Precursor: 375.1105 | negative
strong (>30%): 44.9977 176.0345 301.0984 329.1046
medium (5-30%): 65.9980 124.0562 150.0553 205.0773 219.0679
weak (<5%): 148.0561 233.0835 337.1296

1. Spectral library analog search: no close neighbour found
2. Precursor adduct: [M+HCOO]-
3. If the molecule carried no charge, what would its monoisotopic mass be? 330.1128
4. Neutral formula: C16H15FN4O3
5. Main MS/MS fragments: 329.1046 C16H14FN4O3-, 124.0562 C7H7FN-
6. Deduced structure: Cc1c(F)cccc1NC(=O)c1cn(CC(O)c2ccco2)nn1
7. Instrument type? Orbitrap ID-X
8. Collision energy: 15% (normalized)
